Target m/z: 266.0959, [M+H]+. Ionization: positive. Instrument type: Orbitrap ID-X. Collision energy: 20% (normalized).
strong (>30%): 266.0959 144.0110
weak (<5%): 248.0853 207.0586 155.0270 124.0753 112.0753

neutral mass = 265.0885
formula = C12H15N3O2S
fragments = 248.0853 C12H14N3OS+; 124.0753 C7H10NO+
neutral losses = H2O (water) to 248.0853
smiles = Cc1cc(C(=O)N2CCC3(CNC(=O)C3)C2)ns1
